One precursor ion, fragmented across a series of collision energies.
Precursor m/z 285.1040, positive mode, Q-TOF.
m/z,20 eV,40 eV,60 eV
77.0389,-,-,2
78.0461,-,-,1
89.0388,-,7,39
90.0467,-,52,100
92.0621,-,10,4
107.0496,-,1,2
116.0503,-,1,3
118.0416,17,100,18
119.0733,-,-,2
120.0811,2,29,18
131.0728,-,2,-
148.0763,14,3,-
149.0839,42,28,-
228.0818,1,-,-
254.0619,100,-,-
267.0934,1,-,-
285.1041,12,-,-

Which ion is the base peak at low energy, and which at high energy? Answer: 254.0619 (C15H9FNO2+) and 90.0467 (C7H6+), respectively.
Adduct	[M+H]+
Fragments	254.0619 C15H9FNO2+; 149.0839 C9H11NO+; 120.0811 C8H10N+; 118.0416 C8H6O+; 92.0621 C7H8+; 90.0467 C7H6+; 89.0388 C7H5+
Formula	C16H13FN2O2
Smiles	CNC(=O)c1ccc(COc2cccc(F)c2C#N)cc1
Name	4-[(2-cyano-3-fluorophenoxy)methyl]-N-methylbenzamide
